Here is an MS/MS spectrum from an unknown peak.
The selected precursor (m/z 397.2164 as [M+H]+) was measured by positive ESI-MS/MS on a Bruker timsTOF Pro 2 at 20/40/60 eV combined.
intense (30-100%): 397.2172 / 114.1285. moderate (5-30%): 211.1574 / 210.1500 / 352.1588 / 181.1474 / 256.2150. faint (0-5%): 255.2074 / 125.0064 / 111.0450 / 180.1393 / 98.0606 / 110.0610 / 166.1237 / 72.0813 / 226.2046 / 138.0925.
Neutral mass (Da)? 396.2083. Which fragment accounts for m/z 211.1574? C12H21NO2+. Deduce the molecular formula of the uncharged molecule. C20H32N2O4S. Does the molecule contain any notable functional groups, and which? amide; sulfone; tertiary amine; benzene ring. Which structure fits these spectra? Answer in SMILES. CC(C)CC(CNC(=O)C1(S(=O)(=O)c2ccccc2)CCOCC1)N(C)C.
